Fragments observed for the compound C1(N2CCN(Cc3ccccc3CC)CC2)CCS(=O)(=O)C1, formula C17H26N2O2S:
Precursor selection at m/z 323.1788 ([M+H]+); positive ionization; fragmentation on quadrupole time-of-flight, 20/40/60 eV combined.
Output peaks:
strong (>30%): 119.086 [C9H11+] 323.179 [C17H27N2O2S+]
medium (5-30%): 91.055 [C7H7+] 103.055 [C8H7+] 104.063 [C8H8+] 117.071 [C9H9+]
Ion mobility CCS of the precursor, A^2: 177.5
